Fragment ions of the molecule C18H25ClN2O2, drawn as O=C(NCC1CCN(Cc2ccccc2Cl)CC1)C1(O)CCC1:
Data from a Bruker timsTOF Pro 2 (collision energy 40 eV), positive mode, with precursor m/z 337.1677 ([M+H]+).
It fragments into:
MZ=89.0388; rel=0.02; label=C7H5+ | MZ=96.0808; rel=0.07; label=C6H10N+ | MZ=98.0968; rel=0.03; label=C6H12N+ | MZ=125.0157; rel=1.00; label=C7H6Cl+ | MZ=220.0890; rel=0.03; label=C13H15ClN+ | MZ=222.1051; rel=0.24; label=C13H17ClN+ | MZ=309.1370; rel=0.09; label=C16H22ClN2O2+ | MZ=337.1676; rel=0.07; label=C18H26ClN2O2+
